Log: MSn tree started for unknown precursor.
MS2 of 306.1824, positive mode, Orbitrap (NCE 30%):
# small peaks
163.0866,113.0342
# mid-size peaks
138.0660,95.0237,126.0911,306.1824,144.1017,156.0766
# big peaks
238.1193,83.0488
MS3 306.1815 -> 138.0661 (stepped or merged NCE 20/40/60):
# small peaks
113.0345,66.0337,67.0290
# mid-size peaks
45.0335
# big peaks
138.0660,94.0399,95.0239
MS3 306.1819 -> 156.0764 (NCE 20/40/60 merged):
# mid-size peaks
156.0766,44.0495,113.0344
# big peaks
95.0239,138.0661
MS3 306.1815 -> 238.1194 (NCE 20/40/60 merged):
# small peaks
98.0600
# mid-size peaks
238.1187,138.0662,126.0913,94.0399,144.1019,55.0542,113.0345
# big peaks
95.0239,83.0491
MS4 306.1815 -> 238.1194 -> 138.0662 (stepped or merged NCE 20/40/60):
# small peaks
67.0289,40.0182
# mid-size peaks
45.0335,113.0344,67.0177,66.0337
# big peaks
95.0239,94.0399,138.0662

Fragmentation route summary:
C16H24N3O3+ -(C10H16O2)-> C6H8N3O+
C16H24N3O3+ -(C5H8)-> C11H16N3O3+ -(C5H8O2)-> C6H8N3O+
- Determine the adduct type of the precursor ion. [M+H]+
- What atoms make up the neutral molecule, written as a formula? C16H23N3O3
- SMILES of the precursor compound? O=C(c1ccnn1C1CCCC1)N1CCOCC12CCOC2
